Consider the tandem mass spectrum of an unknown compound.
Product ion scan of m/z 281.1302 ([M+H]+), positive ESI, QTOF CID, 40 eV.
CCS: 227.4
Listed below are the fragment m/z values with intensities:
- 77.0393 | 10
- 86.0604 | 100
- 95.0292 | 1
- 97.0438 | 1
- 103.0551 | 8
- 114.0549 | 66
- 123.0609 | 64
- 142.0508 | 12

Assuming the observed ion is [M+H]+, M is 281.1302 - 1.0073 = 280.1229 Da.
Elemental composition C14H17FN2O3 (+2.2 ppm, RDBE 7), picked from 25 formulas within 10 ppm.
Identify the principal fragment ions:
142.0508 C6H8NO3+, loss of C8H10FN
123.0609 C8H8F+, loss of C6H10N2O3
114.0549 C5H8NO2+, loss of C9H10FNO
86.0604 C4H8NO+, loss of C10H10FNO2
Substructures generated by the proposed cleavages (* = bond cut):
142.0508 *C(=O)CN1CCOCC1=O
123.0609 *Cc1ccc(C)c(F)c1
114.0549 *CN1CCOCC1=O
Formula C14H17FN2O3 - structure c1(C)ccc(CNC(=O)CN2CCOCC2=O)cc1F.
